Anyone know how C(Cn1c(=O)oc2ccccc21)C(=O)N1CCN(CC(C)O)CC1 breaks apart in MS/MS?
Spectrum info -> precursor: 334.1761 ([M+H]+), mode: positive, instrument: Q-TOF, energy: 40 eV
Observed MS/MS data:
strong (>30%): 148.0398 [C8H6NO2+]
medium (5-30%): 77.0387 [C6H5+] 124.0759 [C7H10NO+] 127.1233 [C7H15N2+] 136.0399 [C7H6NO2+] 145.1341 [C7H17N2O+] 156.1025 [C8H14NO2+] 190.0506 [C10H8NO3+]
